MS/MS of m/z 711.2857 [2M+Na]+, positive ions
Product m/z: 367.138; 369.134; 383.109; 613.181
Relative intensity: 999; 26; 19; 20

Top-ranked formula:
C17H20N4O4
Instrument:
Bruker timsTOF Pro 2
Energy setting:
20 eV
Collision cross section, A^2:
244.6
